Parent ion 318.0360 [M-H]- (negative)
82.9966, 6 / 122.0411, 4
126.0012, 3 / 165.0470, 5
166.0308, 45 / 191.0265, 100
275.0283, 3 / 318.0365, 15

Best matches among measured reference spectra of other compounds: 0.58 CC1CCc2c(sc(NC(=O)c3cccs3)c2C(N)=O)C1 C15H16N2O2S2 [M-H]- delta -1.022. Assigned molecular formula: C14H10FN3O3S. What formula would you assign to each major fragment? 191.0265 C9H4FN2O2-; 165.0470 C8H6FN2O-; 122.0411 C7H5FN-; 82.9966 C4H3S-. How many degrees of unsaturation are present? 11. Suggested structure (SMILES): NC(=O)C(c1ccc(F)cc1)n1nc(-c2cccs2)oc1=O. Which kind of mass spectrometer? Bruker timsTOF Pro 2. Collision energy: 20 eV. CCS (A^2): 169.0.
